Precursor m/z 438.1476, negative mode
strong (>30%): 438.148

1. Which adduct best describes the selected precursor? [M-H]-
2. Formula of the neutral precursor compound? C23H25N3O4S
3. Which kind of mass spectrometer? Orbitrap ID-X
4. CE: NCE 20%
